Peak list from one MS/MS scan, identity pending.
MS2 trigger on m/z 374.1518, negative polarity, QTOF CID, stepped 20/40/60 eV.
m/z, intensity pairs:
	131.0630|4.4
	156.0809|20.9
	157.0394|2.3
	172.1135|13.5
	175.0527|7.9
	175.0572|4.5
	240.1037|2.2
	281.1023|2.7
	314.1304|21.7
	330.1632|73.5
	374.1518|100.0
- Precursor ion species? [M-H]-
- neutral_monoisotopic_mass: 375.1583
- Label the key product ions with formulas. 330.1632 C21H20N3O-; 314.1304 C20H16N3O-; 175.0527 C9H7N2O2-; 172.1135 C12H14N-; 156.0809 C11H10N-; 131.0630 C8H7N2-
- Which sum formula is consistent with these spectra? C22H21N3O3
- What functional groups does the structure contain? ester, benzene ring, pyridine, indole, pyrimidine
- What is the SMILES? CC(C)(C)c1ccc2cc(C(=O)OCc3cc(=O)n4ccccc4n3)[nH]c2c1
- Name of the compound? {4-oxo-4H-pyrido[1,2-a]pyrimidin-2-yl}methyl 6-tert-butyl-1H-indole-2-carboxylate
